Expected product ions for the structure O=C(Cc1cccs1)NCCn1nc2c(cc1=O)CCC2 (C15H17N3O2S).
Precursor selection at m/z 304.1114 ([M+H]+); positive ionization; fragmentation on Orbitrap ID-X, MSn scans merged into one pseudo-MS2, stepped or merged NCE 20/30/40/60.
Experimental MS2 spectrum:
**tall (over 30%)** 97.011 [C5H5S+]; 163.086 [C9H11N2O+]; 168.048 [C8H10NOS+]; 304.112 [C15H18N3O2S+]
**medium (5 to 30%)** 44.050 [C2H6N+]; 44.979; 53.039; 65.038; 92.049; 137.071 [C7H9N2O+]; 180.113 [C9H14N3O+]
**short (up to 5%)** 67.054; 125.005 [C6H5OS+]
